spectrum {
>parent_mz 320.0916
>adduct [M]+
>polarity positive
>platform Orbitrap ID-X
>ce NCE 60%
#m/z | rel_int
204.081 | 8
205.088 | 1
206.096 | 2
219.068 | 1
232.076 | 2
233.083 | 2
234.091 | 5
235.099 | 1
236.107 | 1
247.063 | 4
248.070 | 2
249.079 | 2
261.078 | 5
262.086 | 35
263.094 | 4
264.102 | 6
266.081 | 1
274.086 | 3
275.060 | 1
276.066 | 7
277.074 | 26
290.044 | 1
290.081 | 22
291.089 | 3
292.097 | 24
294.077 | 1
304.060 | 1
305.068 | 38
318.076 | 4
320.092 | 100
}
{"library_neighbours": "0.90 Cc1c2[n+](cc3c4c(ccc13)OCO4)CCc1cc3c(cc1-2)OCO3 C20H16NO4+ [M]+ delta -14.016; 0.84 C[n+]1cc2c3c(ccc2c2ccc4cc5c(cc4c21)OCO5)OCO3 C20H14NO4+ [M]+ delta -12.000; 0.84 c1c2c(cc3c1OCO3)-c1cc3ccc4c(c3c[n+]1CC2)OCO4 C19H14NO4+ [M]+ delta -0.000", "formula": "C19H14NO4+", "fragments": "305.068 C18H11NO4+, 292.097 C18H14NO3+, 290.081 C18H12NO3+, 277.074 C17H11NO3+, 276.066 C17H10NO3+, 264.102 C17H14NO2+, 262.086 C17H12NO2+, 204.081 C15H10N+", "class": "Protoberberine alkaloids and derivatives", "smiles": "c1c2c(cc3c1OCO3)-c1cc3cc4c(cc3c[n+]1CC2)OCO4", "name": "Pseudocoptisine", "reported_from": "Thalictrum przewalskii"}
